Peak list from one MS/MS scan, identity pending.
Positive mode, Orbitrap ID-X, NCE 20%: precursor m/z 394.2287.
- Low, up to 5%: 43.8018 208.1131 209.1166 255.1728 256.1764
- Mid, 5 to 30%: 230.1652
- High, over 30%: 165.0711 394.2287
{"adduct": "[M+H]+", "formula": "C24H28FN3O", "class": "Carbonyl compounds", "name": "lumateperone", "smiles": "CN1CCN2c3c(cccc31)C1CN(CCCC(=O)c3ccc(F)cc3)CCC12"}
